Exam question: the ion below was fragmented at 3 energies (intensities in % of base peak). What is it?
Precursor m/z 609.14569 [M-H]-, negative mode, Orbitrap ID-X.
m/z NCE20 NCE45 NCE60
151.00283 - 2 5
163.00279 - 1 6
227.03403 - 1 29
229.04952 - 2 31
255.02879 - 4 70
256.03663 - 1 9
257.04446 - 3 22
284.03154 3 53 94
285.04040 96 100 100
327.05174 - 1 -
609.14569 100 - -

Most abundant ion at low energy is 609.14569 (C27H29O16-); at high energy it is 285.04040 (C15H9O6-).
{"fragments": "285.04040 C15H9O6-; 284.03154 C15H8O6-; 257.04446 C14H9O5-; 255.02879 C14H7O5-", "formula": "C27H30O16", "class": "Flavonoids", "np_class": "Shikimates and Phenylpropanoids > Flavonoids", "smiles": "O=c1c(OC2OC(COC3OC(CO)C(O)C(O)C3O)C(O)C(O)C2O)c(-c2ccc(O)cc2)oc2cc(O)cc(O)c12", "name": "Kaempferol 3-O-gentiobioside", "reported_from": "Senna alata, Tribulus terrestris, Meconopsis horridula and 5 more"}
